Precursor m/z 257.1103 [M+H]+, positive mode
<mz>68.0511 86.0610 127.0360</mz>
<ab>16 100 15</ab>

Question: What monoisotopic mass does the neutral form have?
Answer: 256.1023
Question: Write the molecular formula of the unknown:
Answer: C12H14F2N2O2
Question: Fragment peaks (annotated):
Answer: 127.0360 C7H5F2+; 86.0610 C4H8NO+; 68.0511 C4H6N+
Question: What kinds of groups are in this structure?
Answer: amide, alcohol, secondary amine, benzene ring, pyrrolidine, aryl fluoride
Question: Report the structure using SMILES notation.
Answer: O=C(NCc1cc(F)cc(F)c1)C1CC(O)CN1
Question: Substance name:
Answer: N-[(3,5-difluorophenyl)methyl]-4-hydroxypyrrolidine-2-carboxamide
Question: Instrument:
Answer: Bruker timsTOF Pro 2
Question: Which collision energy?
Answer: 40 eV
Question: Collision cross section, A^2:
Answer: 162.6
